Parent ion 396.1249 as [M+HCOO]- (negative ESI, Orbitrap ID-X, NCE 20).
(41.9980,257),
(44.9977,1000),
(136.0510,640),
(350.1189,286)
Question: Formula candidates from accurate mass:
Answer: C19H20F3NS (-0.5 ppm), C16H19ClFN5O (+1.4 ppm), C11H24F2NO7P (+2.4 ppm), C12H21N3O9 (-3.1 ppm), C9H21F3N5O4P (-4.6 ppm); 37 CHNOPSFCl formulas within 5 ppm
Question: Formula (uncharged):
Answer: C16H19ClFN5O
Question: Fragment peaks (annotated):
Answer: 350.1189 C16H18ClFN5O-, 136.0510 C6H6N3O-, 41.9980 CNO-
Question: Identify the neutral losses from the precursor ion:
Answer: CH2O2 (formic acid from the adduct) to 350.1189
Question: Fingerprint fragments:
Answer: 41.9980 = cyanate
Question: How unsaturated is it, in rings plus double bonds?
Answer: 9
Question: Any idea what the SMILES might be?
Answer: Cc1cc(CNC(=O)N2CCN(c3ccc(F)cc3Cl)CC2)n[nH]1
